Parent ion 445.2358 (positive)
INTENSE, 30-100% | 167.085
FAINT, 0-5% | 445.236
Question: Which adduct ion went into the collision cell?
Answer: [M+H]+
Question: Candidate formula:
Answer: C25H28N6O2
Question: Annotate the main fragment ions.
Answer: 167.085 C13H11+
Question: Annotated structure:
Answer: Cn1c(=O)c2[nH]c(CN3CCN(C(c4ccccc4)c4ccccc4)CC3)nc2n(C)c1=O
Question: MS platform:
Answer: Orbitrap ID-X
Question: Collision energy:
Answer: NCE 15
